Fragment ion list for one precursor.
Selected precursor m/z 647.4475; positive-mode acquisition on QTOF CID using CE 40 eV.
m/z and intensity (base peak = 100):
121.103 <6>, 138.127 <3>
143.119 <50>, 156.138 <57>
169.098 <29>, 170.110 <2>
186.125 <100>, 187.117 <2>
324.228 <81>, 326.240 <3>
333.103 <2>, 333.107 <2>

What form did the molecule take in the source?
[2M+H]+
Formula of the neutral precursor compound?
C17H29N3O3
Name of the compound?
3-(1-acetylpiperidin-4-yl)-1-[2-(hydroxymethyl)bicyclo[2.2.2]octan-2-yl]urea
Structural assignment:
CC(=O)N1CCC(NC(=O)NC2(CO)CC3CCC2CC3)CC1
